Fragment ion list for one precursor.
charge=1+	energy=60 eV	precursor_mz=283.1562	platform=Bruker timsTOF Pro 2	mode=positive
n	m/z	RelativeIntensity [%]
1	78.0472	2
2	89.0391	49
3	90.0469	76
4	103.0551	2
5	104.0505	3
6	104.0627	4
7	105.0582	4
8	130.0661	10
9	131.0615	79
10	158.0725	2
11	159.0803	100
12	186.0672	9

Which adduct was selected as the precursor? [M+H]+. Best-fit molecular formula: C16H18N4O. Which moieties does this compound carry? amide, benzene ring. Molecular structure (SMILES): O=C(Cc1ccc(-n2cnnc2)cc1)N1CCC1C1CC1. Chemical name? 1-(2-cyclopropylazetidin-1-yl)-2-[4-(4H-1,2,4-triazol-4-yl)phenyl]ethan-1-one.
